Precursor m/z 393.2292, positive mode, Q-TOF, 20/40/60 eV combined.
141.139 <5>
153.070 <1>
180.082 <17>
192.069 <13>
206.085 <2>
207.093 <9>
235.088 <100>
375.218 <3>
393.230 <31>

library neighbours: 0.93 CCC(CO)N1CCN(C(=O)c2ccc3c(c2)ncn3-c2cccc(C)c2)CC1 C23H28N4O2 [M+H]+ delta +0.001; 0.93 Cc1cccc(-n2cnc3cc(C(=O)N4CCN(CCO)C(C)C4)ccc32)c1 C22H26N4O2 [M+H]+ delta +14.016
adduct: [M+H]+
neutral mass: 392.2212
candidate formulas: C15H30ClFN8O (+1.0 ppm), C23H28N4O2 (+1.8 ppm), C28H28N2 (-8.5 ppm); 55 CHNOPSFCl formulas within 10 ppm
formula: C23H28N4O2
precursor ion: C23H29N4O2+
smiles: Cc1cccc(-n2cnc3cc(C(=O)N4CCN(CC(C)(C)O)CC4)ccc32)c1
